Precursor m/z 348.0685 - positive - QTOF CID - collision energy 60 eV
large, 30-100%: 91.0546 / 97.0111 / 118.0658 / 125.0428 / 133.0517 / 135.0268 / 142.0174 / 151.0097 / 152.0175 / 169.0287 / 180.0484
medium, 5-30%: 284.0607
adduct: [M+H]+
candidate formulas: C15H14ClN5OS (+1.3 ppm), C10H19FNO7PS (+2.4 ppm), C11H13N3O10 (+3.3 ppm), C17H14FNO4S (-4.4 ppm), C14H18ClNO5S (+5.2 ppm); 102 CHNOPSFCl formulas within 10 ppm
formula: C15H14ClN5OS
fragments: 284.0607 C13H10N5OS+, 142.0174 C5H5ClN3+
smiles: C1CCc2sc3nc(C(Cl)=Cc4cnn(C)n4)[nH]c(=O)c3c2C1
